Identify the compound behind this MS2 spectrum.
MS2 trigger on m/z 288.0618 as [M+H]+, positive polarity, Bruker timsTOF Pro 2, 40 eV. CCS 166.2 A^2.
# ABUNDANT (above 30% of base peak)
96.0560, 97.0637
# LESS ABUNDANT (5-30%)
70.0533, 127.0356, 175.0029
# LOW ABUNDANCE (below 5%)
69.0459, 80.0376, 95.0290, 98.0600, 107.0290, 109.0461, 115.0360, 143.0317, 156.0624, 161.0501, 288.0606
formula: C11H11F2N3O2S
smiles: c1(NS(=O)(=O)c2cc(F)c(C)cc2F)c[nH]nc1C
name: 2,5-difluoro-4-methyl-N-(3-methyl-1H-pyrazol-4-yl)benzene-1-sulfonamide
